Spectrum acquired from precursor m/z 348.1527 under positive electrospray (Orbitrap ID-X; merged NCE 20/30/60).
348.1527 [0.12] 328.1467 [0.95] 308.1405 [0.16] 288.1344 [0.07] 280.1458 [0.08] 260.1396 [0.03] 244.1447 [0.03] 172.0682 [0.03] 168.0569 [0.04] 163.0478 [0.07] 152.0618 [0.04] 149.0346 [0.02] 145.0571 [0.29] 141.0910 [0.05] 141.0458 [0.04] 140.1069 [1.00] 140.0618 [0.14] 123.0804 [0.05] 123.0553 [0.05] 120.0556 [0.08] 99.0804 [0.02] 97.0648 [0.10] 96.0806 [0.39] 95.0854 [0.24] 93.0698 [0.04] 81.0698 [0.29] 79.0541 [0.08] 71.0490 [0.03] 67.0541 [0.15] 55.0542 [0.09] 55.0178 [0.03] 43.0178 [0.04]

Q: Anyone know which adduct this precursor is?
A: [M+H]+
Q: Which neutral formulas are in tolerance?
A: C15H20F3N3O3 (-0.7 ppm), C13H25N5O2S2 (+1.3 ppm), C18H22FN3OS (-3.9 ppm), C10H24ClF2N7S (-4.7 ppm); 31 CHNOPSFCl formulas within 5 ppm
Q: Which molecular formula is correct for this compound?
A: C15H20F3N3O3
Q: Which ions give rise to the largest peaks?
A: 328.1467 C15H20F2N3O3+; 145.0571 C6H7F2N2+; 140.1069 C8H14NO+; 96.0806 C6H10N+; 81.0698 C6H9+
Q: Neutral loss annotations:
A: FH (hydrogen fluoride) to 328.1467
Q: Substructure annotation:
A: carboxylic acid; amide; piperidine; pyrazole; trifluoromethyl
Q: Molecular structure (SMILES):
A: Cn1cc(CC(=O)N2CCCC(CCC(=O)O)C2)c(C(F)(F)F)n1
